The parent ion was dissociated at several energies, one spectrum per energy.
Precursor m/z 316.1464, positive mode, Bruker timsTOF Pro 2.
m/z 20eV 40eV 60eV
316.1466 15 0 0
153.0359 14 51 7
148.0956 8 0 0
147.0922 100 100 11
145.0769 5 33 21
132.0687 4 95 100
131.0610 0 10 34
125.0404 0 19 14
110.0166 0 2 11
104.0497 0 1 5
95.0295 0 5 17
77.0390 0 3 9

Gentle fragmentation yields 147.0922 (C9H11N2+) as the main ion, while stronger fragmentation makes 132.0687 (C8H8N2+) the main ion.
What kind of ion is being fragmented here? [M+H]+
Which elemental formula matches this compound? C17H18FN3O2
Enter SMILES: COc1cc(C(=O)NC(c2nccc(C)n2)C2CC2)ccc1F
